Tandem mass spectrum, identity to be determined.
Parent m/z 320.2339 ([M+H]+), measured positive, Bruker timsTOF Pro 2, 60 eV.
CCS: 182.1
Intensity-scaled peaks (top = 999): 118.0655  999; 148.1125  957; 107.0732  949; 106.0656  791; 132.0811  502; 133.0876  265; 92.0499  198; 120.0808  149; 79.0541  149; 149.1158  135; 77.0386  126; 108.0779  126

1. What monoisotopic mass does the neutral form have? 319.2260
2. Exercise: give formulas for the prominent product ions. 148.1125 C10H14N+, 133.0876 C9H11N+, 132.0811 C9H10N+, 120.0808 C8H10N+, 118.0655 C8H8N+, 107.0732 C7H9N+, 106.0656 C7H8N+, 92.0499 C6H6N+
3. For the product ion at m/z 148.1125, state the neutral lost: C8H16N2O2
4. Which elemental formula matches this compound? C18H29N3O2
5. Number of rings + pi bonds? 6
6. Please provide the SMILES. Cc1cccnc1C(NC(C)C(=O)NCC1CCCO1)C(C)C
7. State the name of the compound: 2-{[2-methyl-1-(3-methylpyridin-2-yl)propyl]amino}-N-[(oxolan-2-yl)methyl]propanamide
